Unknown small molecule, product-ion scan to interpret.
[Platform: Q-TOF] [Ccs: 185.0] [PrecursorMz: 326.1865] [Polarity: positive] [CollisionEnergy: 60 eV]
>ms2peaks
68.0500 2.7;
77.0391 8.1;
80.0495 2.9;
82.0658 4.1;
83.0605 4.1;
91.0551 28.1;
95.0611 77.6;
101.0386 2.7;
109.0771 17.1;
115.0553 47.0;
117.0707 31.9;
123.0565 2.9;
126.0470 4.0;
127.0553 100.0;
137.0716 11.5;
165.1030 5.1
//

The [M+H]+ assignment implies a neutral mass of 326.1865 - 1.0073 = 325.1792 Da.
Elemental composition C19H23N3O2 (+0.6 ppm, RDBE 10), picked from 28 formulas within 10 ppm.
Going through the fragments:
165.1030 C9H13N2O+, loss of C10H11NO
137.0716 C7H9N2O+, loss of C12H15NO
127.0553 C10H7+, loss of C9H17N3O2
117.0707 C9H9+, loss of C10H15N3O2
115.0553 C9H7+, loss of C10H17N3O2
109.0771 C6H9N2+, loss of C13H15NO2
95.0611 C5H7N2+, loss of C14H17NO2
91.0551 C7H7+, loss of C12H17N3O2; benzyl/tropylium
77.0391 C6H5+, loss of C13H19N3O2; phenyl
Substructure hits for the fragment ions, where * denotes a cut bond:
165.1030 *C1CCCOC1c1cnn(C)c1
137.0716 *CCOC(*)c1cnn(C)c1
117.0707 *C1CC1c1ccccc1
115.0553 *C1CC1c1ccccc1
The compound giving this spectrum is N-[(2R,3S)-2-(1-methyl-1H-pyrazol-4-yl)oxan-3-yl]-2-phenylcyclopropane-1-carboxamide, C19H23N3O2, SMILES Cn1cc(C2OCCCC2NC(=O)C2CC2c2ccccc2)cn1.
